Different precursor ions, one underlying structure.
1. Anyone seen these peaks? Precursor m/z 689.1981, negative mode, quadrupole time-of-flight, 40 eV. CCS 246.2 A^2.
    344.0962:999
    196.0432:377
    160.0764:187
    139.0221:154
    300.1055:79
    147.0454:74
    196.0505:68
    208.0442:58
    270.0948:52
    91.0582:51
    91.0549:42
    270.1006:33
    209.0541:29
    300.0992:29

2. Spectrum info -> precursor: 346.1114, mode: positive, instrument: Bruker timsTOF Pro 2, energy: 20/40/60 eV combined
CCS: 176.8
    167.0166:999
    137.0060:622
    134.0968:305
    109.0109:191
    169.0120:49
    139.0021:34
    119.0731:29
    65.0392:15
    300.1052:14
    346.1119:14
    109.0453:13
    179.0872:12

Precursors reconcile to 345.1027 from 689.1981 as [2M-H]-, 345.1041 from 346.1114 as [M+H]+.
MolecularFormula: C18H19NO4S. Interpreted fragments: from the [2M-H]- precursor, 344.0962 C18H18NO4S-, 300.1055 C17H18NO2S-, 196.0432 C9H10NO2S-, 160.0764 C10H10NO-, 139.0221 C7H7OS-. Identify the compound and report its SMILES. CN(C(=O)c1cc2c(s1)CCOC2)C(Cc1ccccc1)C(=O)O.
